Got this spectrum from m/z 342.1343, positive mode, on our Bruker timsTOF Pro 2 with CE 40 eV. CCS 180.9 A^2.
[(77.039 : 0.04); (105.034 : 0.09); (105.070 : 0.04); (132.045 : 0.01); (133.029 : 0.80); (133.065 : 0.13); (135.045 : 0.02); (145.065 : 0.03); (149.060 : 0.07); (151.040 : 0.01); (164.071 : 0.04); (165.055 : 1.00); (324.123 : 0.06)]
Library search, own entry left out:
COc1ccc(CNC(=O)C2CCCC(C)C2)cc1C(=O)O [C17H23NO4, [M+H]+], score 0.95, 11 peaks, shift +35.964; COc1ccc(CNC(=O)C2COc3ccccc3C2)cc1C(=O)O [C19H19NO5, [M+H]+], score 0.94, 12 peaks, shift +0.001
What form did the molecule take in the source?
[M+H]+
Which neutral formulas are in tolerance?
C19H19NO5 (+2.1 ppm), C13H20N5O4P (+5.1 ppm), C20H20FNOS (+6.0 ppm), C9H18ClF2N9O (-6.1 ppm); 59 CHNOPSFCl formulas within 10 ppm
Neutral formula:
C19H19NO5
Which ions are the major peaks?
165.055 C9H9O3+, 133.065 C9H9O+, 133.029 C8H5O2+
Which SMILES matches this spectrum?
COc1ccc(CNC(=O)C2CCOc3ccccc32)cc1C(=O)O
